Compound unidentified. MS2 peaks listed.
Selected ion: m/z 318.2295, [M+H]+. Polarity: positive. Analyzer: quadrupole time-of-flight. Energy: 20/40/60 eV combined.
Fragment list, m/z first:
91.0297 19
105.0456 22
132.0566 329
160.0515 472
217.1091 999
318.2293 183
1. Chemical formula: C17H27N5O
2. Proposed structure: CC(C)N(CCN(C)C(=O)c1cnc2c(c1)ncn2C)C(C)C
